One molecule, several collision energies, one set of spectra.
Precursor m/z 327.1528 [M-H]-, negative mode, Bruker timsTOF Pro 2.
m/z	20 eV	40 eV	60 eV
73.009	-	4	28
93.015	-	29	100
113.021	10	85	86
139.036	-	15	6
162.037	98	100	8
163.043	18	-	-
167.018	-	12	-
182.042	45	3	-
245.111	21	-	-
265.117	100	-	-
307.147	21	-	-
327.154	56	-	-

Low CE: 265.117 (C14H15F2N2O-) most intense. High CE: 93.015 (C6H2F-) most intense.
1. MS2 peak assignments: 307.147 C16H20FN2O3-, 265.117 C14H15F2N2O-, 245.111 C11H15F2N2O2-, 182.042 C9H6F2NO-, 162.037 C9H5FNO-, 139.036 C8H5F2-, 113.021 C6H3F2-, 93.015 C6H2F-
2. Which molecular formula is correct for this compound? C16H22F2N2O3
3. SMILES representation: CC(NC(=O)N1CCCC(OCCO)C1)c1cccc(F)c1F
